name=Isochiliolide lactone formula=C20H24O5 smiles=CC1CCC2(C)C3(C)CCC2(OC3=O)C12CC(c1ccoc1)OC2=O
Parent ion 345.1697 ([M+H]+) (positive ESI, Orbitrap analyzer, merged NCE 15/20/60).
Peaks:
67.054 4
93.070 16
105.070 6
121.101 11
159.117 6
253.159 9
299.165 100
